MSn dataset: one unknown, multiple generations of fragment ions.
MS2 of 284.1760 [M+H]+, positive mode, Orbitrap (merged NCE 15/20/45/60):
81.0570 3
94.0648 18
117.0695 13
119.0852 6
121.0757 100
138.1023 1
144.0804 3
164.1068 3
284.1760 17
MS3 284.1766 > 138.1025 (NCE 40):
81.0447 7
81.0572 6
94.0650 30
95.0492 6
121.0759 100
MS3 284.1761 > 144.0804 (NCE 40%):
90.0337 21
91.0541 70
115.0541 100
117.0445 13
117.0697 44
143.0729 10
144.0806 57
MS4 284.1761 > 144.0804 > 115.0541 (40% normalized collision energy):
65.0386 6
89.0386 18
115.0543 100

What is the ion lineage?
C17H22N3O+ -(C10H10O)-> C7H12N3+
C17H22N3O+ -(C7H12N2O)-> C10H10N+ -(CH3N)-> C9H7+
Empirical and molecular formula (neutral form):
C17H21N3O
Compound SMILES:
CCc1cccc(CC(=O)NC2CCCc3cn[nH]c32)c1
